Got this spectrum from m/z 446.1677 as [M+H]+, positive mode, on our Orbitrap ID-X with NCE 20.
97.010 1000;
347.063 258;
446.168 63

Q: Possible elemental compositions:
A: C21H27N5O2S2 (-0.4 ppm), C17H28Cl2F3N5O (-4.2 ppm), C19H27NO11 (+4.5 ppm); 99 CHNOPSFCl formulas within 5 ppm
Q: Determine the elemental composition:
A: C21H27N5O2S2
Q: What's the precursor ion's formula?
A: C21H28N5O2S2+
Q: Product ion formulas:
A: 347.063 C15H15N4O2S2+, 97.010 C5H5S+
Q: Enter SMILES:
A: CCn1nc(C)c2nc(SCC(=O)NC3CCCCC3)n(Cc3cccs3)c(=O)c21
